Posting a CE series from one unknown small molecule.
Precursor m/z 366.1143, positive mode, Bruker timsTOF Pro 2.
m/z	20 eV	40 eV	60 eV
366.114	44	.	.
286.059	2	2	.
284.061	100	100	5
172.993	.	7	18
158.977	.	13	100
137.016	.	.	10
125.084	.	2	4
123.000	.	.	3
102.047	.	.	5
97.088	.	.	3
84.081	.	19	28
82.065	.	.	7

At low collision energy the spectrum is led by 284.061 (C14H16Cl2NO+); at high energy, 158.977 (C7H5Cl2+) takes over.
By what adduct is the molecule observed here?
[M+H]+
Which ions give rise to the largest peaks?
284.061 C14H16Cl2NO+, 172.993 C8H7Cl2+, 158.977 C7H5Cl2+, 84.081 C5H10N+
Formula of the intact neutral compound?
C18H21Cl2N3O
SMILES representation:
Cc1nccn1CC1CCCN1C(=O)CCc1ccc(Cl)cc1Cl
